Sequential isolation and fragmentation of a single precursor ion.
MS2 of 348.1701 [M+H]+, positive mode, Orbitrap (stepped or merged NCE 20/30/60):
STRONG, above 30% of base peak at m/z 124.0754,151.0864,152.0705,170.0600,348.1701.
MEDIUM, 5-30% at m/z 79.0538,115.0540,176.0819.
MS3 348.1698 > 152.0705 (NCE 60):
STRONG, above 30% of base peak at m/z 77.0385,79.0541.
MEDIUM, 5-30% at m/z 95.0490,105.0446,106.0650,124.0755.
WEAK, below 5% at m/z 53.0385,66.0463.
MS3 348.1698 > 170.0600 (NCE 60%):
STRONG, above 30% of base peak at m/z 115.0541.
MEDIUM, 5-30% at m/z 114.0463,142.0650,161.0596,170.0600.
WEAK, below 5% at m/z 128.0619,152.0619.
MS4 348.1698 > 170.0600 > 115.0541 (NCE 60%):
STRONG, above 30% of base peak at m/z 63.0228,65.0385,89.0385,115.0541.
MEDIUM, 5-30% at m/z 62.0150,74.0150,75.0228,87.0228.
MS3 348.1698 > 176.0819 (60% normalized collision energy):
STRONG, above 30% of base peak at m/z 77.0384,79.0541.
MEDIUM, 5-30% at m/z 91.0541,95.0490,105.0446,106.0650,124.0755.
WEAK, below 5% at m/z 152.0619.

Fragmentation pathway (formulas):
C21H22N3O2+ -(C10H14N2O)-> C11H8NO+ -(C2HNO)-> C9H7+
C21H22N3O2+ -(C12H12O)-> C9H10N3O+
Question: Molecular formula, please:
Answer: C21H21N3O2
Question: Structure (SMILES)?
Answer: N(=Cc1c(OCC)ccc2ccccc12)NC(=O)c1ccc(CC)cn1
